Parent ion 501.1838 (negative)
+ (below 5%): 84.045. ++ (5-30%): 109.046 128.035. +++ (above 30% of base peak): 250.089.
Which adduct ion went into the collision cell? [2M-H]-. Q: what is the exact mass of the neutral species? 251.0958. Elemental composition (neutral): C13H14FNO3. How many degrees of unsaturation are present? 7. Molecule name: 2-{[2-(3-fluorophenyl)ethyl]carbamoyl}cyclopropane-1-carboxylic acid. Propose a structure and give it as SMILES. O=C(O)C1CC1C(=O)NCCc1cccc(F)c1. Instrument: Bruker timsTOF Pro 2. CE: 20/40/60 eV combined. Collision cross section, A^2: 218.9.
